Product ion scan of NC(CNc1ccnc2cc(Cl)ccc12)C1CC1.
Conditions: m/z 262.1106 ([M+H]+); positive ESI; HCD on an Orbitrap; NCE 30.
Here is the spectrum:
177.0341 25
179.0370 153
191.0370 50
203.0370 109
204.0448 60
245.0839 999
262.1104 130
